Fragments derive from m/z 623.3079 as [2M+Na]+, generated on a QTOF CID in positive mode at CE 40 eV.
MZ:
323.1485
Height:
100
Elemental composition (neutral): C16H20N4O2. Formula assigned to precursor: C32H40N8NaO4+.
